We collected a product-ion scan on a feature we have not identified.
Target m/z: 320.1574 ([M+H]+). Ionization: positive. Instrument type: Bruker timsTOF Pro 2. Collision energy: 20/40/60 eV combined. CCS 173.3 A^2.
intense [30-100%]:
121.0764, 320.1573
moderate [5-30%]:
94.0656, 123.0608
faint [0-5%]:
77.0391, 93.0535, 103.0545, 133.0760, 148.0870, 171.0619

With [M+H]+ as the ion type, we get M = 320.1574 - 1.0073 = 319.1501.
Of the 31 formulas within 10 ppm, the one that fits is C17H19F2N3O (+1.6 ppm, RDBE 9).
Assigned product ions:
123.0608 C8H8F+, loss of C9H12FN3O
121.0764 C7H9N2+, loss of C10H11F2NO
The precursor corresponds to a C17H19F2N3O species with structure Cc1ccc(OC(F)F)c(CN2CCc3nccc(N)c3C2)c1.
